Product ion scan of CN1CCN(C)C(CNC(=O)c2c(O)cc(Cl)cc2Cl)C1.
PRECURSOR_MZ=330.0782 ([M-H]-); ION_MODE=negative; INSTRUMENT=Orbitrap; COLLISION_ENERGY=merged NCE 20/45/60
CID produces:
330.0776 Th / 100 (C14H18Cl2N3O2-)
160.9568 Th / 87 (C6H3Cl2O-)
124.9801 Th / 26 (C6H2ClO-)
89.0032 Th / 8 (C6HO-)
